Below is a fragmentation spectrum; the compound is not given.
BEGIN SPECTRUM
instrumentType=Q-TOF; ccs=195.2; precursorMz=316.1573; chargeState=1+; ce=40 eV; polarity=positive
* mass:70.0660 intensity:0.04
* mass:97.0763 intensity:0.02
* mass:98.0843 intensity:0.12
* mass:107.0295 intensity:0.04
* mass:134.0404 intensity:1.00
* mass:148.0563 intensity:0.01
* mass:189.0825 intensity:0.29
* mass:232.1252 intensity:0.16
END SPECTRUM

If [M+H]+ is correct, the neutral compound is 316.1573 - 1.0073 = 315.1500 Da.
33 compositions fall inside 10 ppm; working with C16H18FN5O (+1.5 ppm; RDBE 10).
Here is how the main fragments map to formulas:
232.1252 C13H15FN3+, loss of C3H4N2O
189.0825 C11H10FN2+, loss of C5H9N3O
134.0404 C8H5FN+, loss of C8H14N4O
107.0295 C7H4F+, loss of C9H15N5O
98.0843 C5H10N2+, loss of C11H9FN3O
70.0660 C4H8N+, loss of C12H11FN4O
Here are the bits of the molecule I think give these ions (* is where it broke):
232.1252 *C1CN(Cc2ccc(F)c(C#N)c2)CCN1C
189.0825 *CCN(C*)Cc1ccc(F)c(C#N)c1
134.0404 *Cc1ccc(F)c(C#N)c1
107.0295 *Cc1ccc(F)c(*)c1
Conclusion: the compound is Cc1noc(C2CN(Cc3ccc(F)c(C#N)c3)CCN2C)n1, formula C16H18FN5O.
